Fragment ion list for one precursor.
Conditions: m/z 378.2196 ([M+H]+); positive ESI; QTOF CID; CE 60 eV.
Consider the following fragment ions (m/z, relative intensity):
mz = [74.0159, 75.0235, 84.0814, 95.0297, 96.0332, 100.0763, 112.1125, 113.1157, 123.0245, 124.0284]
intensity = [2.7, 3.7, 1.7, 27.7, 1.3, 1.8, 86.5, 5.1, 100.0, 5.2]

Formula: C20H28FN3O3
Smiles: O=C(NCC(=O)N1CCC(CCN2CCOCC2)CC1)c1ccc(F)cc1
Name: 4-fluoro-N-(2-{4-[2-(morpholin-4-yl)ethyl]piperidin-1-yl}-2-oxoethyl)benzamide
